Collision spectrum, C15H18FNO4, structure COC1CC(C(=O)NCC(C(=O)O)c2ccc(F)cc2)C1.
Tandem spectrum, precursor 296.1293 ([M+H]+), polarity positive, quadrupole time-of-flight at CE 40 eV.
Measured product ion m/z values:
30-100%: 71.049 [C4H7O+], 81.034 [C5H5O+], 109.045 [C7H6F+], 113.060 [C6H9O2+], 121.046 [C8H6F+], 125.040 [C7H6FO+], 138.072 [C8H9FN+], 146.041 [C9H5FN+], 164.052 [C9H7FNO+], 218.098 [C13H13FNO+]
5-30%: 85.065 [C5H9O+], 97.046 [C6H6F+], 101.039 [C8H5+], 110.060 [C6H8NO+], 118.066 [C8H8N+], 136.056 [C8H7FN+], 147.062, 149.040 [C9H6FO+], 150.072 [C9H9FN+], 166.067 [C9H9FNO+]
Ion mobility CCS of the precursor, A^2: 163.1
